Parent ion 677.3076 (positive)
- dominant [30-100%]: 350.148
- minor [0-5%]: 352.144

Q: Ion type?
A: [2M+Na]+
Q: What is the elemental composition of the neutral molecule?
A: C18H21N3O3
Q: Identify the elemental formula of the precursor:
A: C36H42N6NaO6+
Q: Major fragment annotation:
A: 350.148 C18H21N3NaO3+
Q: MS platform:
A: Bruker timsTOF Pro 2
Q: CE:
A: 40 eV
Q: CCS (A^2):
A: 252.4
